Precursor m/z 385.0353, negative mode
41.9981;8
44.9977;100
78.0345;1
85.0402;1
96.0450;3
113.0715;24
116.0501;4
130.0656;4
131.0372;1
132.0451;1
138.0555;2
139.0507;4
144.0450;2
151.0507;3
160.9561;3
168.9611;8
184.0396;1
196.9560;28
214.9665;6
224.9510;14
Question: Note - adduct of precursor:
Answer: [M+HCOO]-
Question: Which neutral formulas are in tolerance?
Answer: C19H10F2O2S (+0.4 ppm), C15H14Cl2N2O3 (-3.1 ppm), C18H9FO6 (-3.6 ppm), C12H17ClO7S (-3.7 ppm), C8H19Cl2N2O6P (+3.9 ppm); 68 CHNOPSFCl formulas within 5 ppm
Question: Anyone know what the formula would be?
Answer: C15H14Cl2N2O3
Question: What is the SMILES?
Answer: NC(=O)C1CCCN1C(=O)Cc1coc2c(Cl)c(Cl)ccc12
Question: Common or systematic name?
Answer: (2S)-1-[2-(6,7-dichloro-1-benzofuran-3-yl)acetyl]pyrrolidine-2-carboxamide
Question: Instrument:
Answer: Orbitrap ID-X
Question: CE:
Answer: 60% (normalized)
